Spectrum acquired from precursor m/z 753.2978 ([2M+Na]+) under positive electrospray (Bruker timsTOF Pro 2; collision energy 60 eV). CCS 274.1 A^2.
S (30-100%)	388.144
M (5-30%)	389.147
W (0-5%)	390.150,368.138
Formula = C21H20FN3O2
